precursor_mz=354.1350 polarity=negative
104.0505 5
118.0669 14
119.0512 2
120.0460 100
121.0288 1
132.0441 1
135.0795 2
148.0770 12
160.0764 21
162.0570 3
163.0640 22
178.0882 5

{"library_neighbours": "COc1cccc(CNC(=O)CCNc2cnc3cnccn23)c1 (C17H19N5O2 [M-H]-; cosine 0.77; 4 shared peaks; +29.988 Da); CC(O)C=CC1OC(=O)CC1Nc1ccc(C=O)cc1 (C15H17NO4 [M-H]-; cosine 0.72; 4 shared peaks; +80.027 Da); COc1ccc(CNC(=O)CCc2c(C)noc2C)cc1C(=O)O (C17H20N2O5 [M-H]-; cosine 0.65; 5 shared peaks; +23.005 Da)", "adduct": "[M-H]-", "neutral_mass": "355.1420", "formula": "C20H21NO5", "fragments": "178.0882 C10H12NO2-, 163.0640 C9H9NO2-, 160.0764 C10H10NO-, 148.0770 C9H10NO-, 120.0460 C7H6NO-, 118.0669 C8H8N-, 104.0505 C7H6N-", "groups": "carboxylic acid, amide, methoxy, benzene ring", "smiles": "COc1ccc(CNC(=O)CC2OCCc3ccccc32)cc1C(=O)O", "name": "5-{[2-(3,4-dihydro-1H-2-benzopyran-1-yl)acetamido]methyl}-2-methoxybenzoic acid", "instrument": "Bruker timsTOF Pro 2", "collision_energy": "40 eV", "ccs": "191.5"}
